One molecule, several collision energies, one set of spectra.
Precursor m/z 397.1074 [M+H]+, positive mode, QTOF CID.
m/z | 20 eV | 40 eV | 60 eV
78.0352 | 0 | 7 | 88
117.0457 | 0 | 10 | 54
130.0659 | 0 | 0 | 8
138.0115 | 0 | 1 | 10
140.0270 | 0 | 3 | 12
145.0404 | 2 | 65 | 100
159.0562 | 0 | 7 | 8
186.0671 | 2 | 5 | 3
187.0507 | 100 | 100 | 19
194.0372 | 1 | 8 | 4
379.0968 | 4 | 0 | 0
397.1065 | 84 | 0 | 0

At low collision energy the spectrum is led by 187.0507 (C10H7N2O2+); at high energy, 145.0404 (C8H5N2O+) takes over.
Q: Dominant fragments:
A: 187.0507 C10H7N2O2+, 145.0404 C8H5N2O+, 140.0270 C7H7ClN+, 138.0115 C7H5ClN+, 78.0352 C5H4N+
Q: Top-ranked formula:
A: C20H17ClN4O3
Q: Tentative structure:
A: Cc1onc(-c2ccccn2)c1C(=O)NC1CCN(c2ccc(Cl)cc2)C1=O
Q: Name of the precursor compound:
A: N-[1-(4-chlorophenyl)-2-oxopyrrolidin-3-yl]-5-methyl-3-(pyridin-2-yl)-1,2-oxazole-4-carboxamide
